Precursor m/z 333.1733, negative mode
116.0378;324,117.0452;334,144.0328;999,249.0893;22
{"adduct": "[M-H]-", "formula": "C20H22N4O", "fragments": "144.0328 C8H4N2O-; 117.0452 C7H5N2-; 116.0378 C7H4N2-", "rdbe": "12", "groups": "amide, tertiary amine, benzene ring, pyridine, pyrrolidine", "smiles": "O=C(NC(CN1CCCC1)c1ccccc1)c1c[nH]c2ncccc12", "instrument": "Bruker timsTOF Pro 2", "collision_energy": "40 eV", "ccs": "194.9"}
